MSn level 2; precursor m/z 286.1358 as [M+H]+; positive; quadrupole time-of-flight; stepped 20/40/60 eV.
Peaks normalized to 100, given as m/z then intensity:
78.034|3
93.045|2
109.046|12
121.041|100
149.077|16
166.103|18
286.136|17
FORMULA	C16H16FN3O
SMILES	O=C(Nc1cccnc1)N1CCCC1c1ccc(F)cc1
